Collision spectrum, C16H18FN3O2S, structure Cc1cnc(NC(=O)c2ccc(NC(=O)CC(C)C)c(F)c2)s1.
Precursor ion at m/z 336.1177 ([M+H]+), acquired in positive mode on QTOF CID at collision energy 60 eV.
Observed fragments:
83.030	92
90.035	211
110.041	613
138.036	999
Collision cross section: 187.7
